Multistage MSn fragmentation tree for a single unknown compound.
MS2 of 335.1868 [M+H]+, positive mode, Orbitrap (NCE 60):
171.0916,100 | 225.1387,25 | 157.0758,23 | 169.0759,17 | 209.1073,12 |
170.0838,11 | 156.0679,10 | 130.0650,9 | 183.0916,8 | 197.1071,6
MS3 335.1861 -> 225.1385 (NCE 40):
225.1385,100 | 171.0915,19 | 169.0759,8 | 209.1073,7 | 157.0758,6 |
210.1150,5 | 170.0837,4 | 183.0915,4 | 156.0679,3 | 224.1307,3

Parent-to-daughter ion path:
C20H23N4O+ -(C5H6N2O)-> C15H17N2+
Identify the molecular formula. C20H22N4O
Annotation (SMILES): C1CCC(COc2ncc(C)cn2)CN1c1ccnc2ccccc12
